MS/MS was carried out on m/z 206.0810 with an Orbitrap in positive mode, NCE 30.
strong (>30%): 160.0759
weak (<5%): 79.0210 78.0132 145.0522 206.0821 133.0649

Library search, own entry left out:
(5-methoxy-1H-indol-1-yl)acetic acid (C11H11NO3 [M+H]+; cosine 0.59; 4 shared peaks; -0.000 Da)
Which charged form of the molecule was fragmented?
[M+H]+
Which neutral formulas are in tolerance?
C9H13F2NS (+0.2 ppm), C11H11NO3 (-0.8 ppm), C6H12ClN5O (+3.3 ppm); 4 CHNOPSFCl formulas within 5 ppm
Elemental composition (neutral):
C11H11NO3
Assign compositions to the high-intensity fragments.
160.0759 C10H10NO+
Biosynthetic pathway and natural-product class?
Alkaloids > Tryptophan alkaloids
Candidate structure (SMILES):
COc1ccc2[nH]cc(CC(=O)O)c2c1
What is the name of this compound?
5-Methoxyindole-3-acetic acid
It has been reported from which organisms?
Solanum lycopersicum
